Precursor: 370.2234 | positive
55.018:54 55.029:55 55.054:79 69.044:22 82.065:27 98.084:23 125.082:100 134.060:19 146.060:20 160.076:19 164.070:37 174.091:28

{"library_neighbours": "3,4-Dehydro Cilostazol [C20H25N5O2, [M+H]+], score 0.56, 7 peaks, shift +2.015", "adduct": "[M+H]+", "formula": "C20H27N5O2", "precursor_ion": "C20H28N5O2+", "name": "cilostazol", "smiles": "O=C1CCc2cc(OCCCCc3nnnn3C3CCCCC3)ccc2N1", "instrument": "Orbitrap ID-X", "collision_energy": "NCE 60%"}
